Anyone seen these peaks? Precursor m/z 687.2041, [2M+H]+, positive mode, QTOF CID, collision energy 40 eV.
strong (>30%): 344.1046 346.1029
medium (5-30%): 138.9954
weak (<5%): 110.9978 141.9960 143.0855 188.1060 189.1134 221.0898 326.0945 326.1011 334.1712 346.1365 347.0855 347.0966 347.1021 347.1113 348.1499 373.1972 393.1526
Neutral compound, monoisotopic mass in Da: 343.0975. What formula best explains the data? C19H18ClNO3. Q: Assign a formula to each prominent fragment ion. 344.1046 C19H19ClNO3+; 326.0945 C19H17ClNO2+; 138.9954 C7H4ClO+. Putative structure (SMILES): O=C(O)c1ccccc1C1CCN(C(=O)c2ccc(Cl)cc2)CC1.
